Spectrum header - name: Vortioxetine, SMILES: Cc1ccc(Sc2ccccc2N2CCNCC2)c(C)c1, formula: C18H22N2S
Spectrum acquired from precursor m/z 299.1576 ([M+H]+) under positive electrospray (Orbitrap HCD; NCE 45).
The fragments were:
• 44.0494 → 12
• 109.0106 → 16
• 117.0573 → 9
• 119.0729 → 5
• 120.0808 → 16
• 148.0217 → 7
• 150.0374 → 100
• 256.1165 → 5
